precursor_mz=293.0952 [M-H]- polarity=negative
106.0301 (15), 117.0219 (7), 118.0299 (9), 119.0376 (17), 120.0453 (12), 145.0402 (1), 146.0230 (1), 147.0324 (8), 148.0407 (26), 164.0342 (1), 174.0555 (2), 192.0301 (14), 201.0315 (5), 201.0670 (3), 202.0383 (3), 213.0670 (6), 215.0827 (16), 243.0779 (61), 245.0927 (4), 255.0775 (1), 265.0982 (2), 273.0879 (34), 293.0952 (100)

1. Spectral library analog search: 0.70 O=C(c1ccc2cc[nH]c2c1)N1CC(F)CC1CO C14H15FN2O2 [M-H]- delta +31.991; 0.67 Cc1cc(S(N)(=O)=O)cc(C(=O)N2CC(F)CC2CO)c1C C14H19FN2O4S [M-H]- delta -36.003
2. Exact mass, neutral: 294.1016
3. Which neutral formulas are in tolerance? C14H15FN2O4 (+3.0 ppm), C11H20Cl2N4O (+3.6 ppm), C10H20ClN4O2P (+4.2 ppm), C12H12F2N6O (-5.4 ppm), C22H14O (-6.8 ppm); 37 CHNOPSFCl formulas within 10 ppm
4. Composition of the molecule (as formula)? C14H15FN2O4
5. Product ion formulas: 273.0879 C14H13N2O4-, 243.0779 C13H11N2O3-, 148.0407 C8H6NO2-
6. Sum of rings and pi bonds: 8
7. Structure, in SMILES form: O=C1COc2ccc(C(=O)N3CC(F)CC3CO)cc2N1
8. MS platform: Bruker timsTOF Pro 2
9. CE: 20/40/60 eV combined
10. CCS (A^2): 170.6
